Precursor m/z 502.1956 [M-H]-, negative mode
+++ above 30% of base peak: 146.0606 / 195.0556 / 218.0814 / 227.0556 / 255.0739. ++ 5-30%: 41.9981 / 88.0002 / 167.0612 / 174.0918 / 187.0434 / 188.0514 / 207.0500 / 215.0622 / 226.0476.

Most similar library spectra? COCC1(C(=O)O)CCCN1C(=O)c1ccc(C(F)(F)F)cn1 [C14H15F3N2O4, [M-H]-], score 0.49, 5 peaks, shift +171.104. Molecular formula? C26H28F3N3O4. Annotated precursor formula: C26H27F3N3O4-. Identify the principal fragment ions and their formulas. 218.0814 C12H12NO3-; 174.0918 C11H12NO-; 146.0606 C9H8NO-. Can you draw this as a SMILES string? CCCC(Oc1cc(C)c(-n2cc(C(F)(F)F)cn2)c(C)c1)c1ccc(C(=O)NCCC(=O)O)cc1. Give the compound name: glucagon receptor antagonists-4. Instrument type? Orbitrap ID-X. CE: NCE 60.
